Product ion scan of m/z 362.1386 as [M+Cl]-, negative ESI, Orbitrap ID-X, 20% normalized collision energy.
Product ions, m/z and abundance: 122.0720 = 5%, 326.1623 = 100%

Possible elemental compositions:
C13H26FNO7 (-0.4 ppm), C17H21N5O2 (-1.0 ppm), C9H23ClFN9O (-1.9 ppm), C14H27F2NO3S (+3.8 ppm), C14H22FN5O3 (-4.5 ppm); 14 CHNOPSFCl formulas within 5 ppm
What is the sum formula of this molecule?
C17H21N5O2
Hydrogen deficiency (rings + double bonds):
10
Structure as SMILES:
CCc1nc(C(C)NC(=O)c2ccc3c(c2)CCN3C(C)=O)n[nH]1
